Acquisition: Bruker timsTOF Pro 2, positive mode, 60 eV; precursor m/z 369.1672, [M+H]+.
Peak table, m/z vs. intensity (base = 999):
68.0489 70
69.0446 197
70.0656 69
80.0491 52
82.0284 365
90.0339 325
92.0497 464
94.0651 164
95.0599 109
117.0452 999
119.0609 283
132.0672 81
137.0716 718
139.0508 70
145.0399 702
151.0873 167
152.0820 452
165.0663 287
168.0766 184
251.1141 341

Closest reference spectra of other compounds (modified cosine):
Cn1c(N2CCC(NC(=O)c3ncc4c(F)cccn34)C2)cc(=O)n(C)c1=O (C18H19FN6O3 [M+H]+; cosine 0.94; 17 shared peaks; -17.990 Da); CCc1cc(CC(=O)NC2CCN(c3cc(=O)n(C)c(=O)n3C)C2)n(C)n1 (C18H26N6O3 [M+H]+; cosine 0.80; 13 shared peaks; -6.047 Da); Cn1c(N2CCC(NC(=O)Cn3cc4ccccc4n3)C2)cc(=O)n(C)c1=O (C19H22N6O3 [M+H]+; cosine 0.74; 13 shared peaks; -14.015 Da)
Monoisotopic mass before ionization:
368.1597
What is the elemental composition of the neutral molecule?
C18H20N6O3
Q: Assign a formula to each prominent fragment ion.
251.1141 C11H15N4O3+; 152.0820 C7H10N3O+; 145.0399 C8H5N2O+; 117.0452 C7H5N2+; 82.0284 C4H4NO+
Identify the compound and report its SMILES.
Cn1c(N2CCC(NC(=O)c3ncc4ccccn34)C2)cc(=O)n(C)c1=O
